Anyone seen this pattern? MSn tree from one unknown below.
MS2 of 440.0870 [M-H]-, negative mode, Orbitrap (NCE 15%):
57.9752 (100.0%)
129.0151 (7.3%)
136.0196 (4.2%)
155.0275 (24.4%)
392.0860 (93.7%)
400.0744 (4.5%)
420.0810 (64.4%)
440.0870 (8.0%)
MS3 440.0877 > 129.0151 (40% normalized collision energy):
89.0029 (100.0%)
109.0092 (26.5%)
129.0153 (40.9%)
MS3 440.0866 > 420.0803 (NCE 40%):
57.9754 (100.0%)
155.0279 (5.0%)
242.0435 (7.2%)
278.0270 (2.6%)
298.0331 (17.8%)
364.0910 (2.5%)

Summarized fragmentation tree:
C22H16F2N3O3S- -(FH)-> C22H15FN3O3S-
What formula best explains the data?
C22H17F2N3O3S
Propose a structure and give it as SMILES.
Cc1nc2scc(-c3cccc(NC(=O)COc4ccc(F)cc4F)c3)n2c(=O)c1C
